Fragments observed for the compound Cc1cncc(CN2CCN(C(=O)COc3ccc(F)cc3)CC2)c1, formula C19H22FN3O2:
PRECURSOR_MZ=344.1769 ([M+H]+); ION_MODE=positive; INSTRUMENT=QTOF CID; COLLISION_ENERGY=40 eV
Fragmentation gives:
108.0812 100 C7H10N+
106.0656 68 C7H8N+
77.0391 12 C6H5+
79.0546 10 C6H7+
93.0579 7 C6H7N+
217.0906 4
135.0922 4 C8H11N2+
126.0791 3 C6H10N2O+
